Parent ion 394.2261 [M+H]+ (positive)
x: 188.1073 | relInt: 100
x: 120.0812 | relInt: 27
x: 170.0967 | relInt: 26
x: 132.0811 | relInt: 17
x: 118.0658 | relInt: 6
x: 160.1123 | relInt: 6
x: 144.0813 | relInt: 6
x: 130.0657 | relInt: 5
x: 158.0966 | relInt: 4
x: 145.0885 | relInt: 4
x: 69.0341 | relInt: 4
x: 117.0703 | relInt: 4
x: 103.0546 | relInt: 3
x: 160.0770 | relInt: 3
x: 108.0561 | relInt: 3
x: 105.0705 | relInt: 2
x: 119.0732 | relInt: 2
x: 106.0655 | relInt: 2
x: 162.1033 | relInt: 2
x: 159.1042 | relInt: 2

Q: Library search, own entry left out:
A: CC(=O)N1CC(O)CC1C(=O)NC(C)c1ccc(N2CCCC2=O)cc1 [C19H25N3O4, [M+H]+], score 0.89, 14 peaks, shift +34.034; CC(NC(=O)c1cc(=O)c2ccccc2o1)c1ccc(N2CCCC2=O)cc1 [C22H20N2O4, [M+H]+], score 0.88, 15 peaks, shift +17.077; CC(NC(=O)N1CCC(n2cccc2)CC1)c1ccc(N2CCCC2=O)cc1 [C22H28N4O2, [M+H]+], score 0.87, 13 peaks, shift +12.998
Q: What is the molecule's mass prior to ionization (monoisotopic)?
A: 393.2165
Q: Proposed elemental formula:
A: C22H27N5O2
Q: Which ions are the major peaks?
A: 188.1073 C12H14NO+; 170.0967 C12H12N+; 120.0812 C8H10N+
Q: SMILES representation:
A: CC(NC(=O)C1CCN(c2cnccn2)CC1)c1ccc(N2CCCC2=O)cc1
Q: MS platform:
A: Bruker timsTOF Pro 2
Q: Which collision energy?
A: 60 eV
Q: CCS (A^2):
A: 188.4
